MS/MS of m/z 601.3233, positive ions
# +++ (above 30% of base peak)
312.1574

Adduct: [2M+Na]+
Formula: C17H23NO3
Instrument: Bruker timsTOF Pro 2
Collision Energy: 40 eV
Ccs: 240.5
